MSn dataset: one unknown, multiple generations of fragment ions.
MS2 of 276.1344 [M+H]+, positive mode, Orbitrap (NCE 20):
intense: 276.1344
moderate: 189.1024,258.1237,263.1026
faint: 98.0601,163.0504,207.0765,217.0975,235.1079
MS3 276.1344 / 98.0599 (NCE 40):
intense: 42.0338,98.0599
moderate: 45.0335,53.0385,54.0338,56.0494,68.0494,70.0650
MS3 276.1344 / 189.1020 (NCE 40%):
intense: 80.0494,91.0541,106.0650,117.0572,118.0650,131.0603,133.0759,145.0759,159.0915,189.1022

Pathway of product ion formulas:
C14H18N3O3+, minus C9H10N2O2 gives C5H8NO+
C14H18N3O3+, minus C3H5NO2 gives C11H13N2O+
Q: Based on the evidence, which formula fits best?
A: C14H17N3O3
Q: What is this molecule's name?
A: N-methyl-5-{7-oxa-4-azaspiro[2.5]octane-4-carbonyl}pyridine-2-carboxamide
Q: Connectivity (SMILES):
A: CNC(=O)c1ccc(C(=O)N2CCOCC23CC3)cn1
